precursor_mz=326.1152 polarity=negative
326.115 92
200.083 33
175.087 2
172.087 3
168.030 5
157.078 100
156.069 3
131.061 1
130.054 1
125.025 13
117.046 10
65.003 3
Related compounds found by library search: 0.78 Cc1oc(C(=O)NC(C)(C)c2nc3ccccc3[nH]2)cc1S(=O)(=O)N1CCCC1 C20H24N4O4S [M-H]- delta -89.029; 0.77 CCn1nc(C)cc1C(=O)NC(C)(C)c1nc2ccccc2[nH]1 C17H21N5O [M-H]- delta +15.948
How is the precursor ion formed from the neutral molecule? [M-H]-
Candidate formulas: C17H17N3O4 (+1.7 ppm), C15H19F2N3OS (+2.4 ppm), C14H21ClF3NO2 (+3.6 ppm), C11H26N3O2PS2 (+6.3 ppm), C10H22N3O7P (+9.0 ppm); 49 CHNOPSFCl formulas within 10 ppm
Predicted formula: C17H17N3O4
DBE: 11
What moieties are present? ester; amide; methoxy; benzene ring; furan; imidazole
Tentative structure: CCC(NC(=O)c1cc(C(=O)OC)co1)c1nc2ccccc2[nH]1
What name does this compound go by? methyl 5-{[1-(1H-1,3-benzodiazol-2-yl)propyl]carbamoyl}furan-3-carboxylate
Instrument: Bruker timsTOF Pro 2
Energy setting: stepped 20/40/60 eV
Collision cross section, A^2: 185.2
